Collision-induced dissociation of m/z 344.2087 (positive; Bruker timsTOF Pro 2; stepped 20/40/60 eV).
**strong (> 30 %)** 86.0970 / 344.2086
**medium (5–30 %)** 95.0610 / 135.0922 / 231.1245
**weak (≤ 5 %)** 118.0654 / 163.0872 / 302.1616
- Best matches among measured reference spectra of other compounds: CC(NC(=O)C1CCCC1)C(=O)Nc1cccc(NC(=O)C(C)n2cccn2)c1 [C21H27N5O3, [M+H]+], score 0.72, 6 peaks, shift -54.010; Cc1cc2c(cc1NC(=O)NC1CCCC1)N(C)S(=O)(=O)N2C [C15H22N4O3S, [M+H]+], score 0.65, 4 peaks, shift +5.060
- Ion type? [M+H]+
- Possible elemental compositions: C18H25N5O2 (+1.7 ppm), C12H27F2N5O4 (-4.9 ppm), C10H30ClN9S (-5.6 ppm), C13H23F2N9 (-8.8 ppm); 29 CHNOPSFCl formulas within 10 ppm
- Formula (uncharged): C18H25N5O2
- Can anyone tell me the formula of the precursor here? C18H26N5O2+
- Substructure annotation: amide; tertiary amine; benzene ring; pyrazole
- Tentative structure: CC(C)N(C)CC(=O)Nc1cccc(NC(=O)C(C)n2cccn2)c1
- Identify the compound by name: N-(3-{2-[methyl(propan-2-yl)amino]acetamido}phenyl)-2-(1H-pyrazol-1-yl)propanamide
